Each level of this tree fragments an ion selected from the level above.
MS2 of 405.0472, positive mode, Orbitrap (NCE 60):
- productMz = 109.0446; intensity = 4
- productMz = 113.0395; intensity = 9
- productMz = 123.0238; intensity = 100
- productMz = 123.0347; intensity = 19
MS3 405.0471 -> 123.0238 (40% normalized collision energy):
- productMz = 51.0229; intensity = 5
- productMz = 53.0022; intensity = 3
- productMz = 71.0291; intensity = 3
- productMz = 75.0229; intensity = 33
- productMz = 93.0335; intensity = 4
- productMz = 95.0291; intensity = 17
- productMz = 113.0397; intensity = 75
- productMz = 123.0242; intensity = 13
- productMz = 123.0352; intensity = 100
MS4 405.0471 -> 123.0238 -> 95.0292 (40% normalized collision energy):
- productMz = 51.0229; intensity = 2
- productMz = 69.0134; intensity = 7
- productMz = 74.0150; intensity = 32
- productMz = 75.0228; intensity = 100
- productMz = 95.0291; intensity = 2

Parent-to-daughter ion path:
C19H15ClFN2O3S+ -(C12H11ClN2O2S)-> C7H4FO+ -(CO)-> C6H4F+
Q: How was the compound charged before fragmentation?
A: [M+H]+
Q: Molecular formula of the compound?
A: C19H14ClFN2O3S
Q: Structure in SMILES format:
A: COc1ccc(-n2ccnc(SCC(=O)c3ccc(F)cc3)c2=O)cc1Cl
